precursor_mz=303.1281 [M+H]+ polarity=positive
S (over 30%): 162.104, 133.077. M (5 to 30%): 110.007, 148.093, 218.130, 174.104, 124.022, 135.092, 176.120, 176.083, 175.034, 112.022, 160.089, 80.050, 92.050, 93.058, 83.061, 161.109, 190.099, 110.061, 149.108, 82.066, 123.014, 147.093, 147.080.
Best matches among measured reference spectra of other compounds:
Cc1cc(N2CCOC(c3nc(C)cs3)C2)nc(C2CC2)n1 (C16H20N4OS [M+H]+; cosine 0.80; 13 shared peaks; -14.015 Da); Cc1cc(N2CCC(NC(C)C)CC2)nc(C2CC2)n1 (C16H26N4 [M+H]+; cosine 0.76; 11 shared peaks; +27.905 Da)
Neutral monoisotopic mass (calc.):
302.1201
Formula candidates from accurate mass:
C15H18N4OS (+2.3 ppm), C13H25Cl2FO2 (-2.4 ppm), C13H23N2O2PS (-3.2 ppm), C13H20FN2O3P (+4.2 ppm); 40 CHNOPSFCl formulas within 10 ppm
Which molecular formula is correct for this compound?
C15H18N4OS
Can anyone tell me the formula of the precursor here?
C15H19N4OS+
Interpreted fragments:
162.104 C9H12N3+, 133.077 C8H9N2+, 110.007 C5H4NS+
Which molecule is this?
4-(2-cyclopropyl-6-methylpyrimidin-4-yl)-2-(1,3-thiazol-2-yl)morpholine
Proposed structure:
Cc1cc(N2CCOC(c3nccs3)C2)nc(C2CC2)n1
MS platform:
Bruker timsTOF Pro 2
CE:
60 eV
CCS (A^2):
169.0
